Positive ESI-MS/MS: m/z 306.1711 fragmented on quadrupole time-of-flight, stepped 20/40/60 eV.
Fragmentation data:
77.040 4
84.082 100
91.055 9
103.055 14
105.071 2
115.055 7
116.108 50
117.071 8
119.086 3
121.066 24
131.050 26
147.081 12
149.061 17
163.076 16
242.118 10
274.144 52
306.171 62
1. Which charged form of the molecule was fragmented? [M+H]+
2. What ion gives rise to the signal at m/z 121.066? C8H9O+
3. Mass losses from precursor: CH4O (methanol) to 274.144
4. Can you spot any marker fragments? 91.055 = benzyl/tropylium; 84.082 = tetrahydropyridinium (piperidine type)
5. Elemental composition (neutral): C17H23NO4
6. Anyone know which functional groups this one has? ester; amide; methoxy; benzene ring; piperidine
7. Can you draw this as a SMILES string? COC(=O)c1ccc(CCC(=O)N2CCC(OC)CC2)cc1
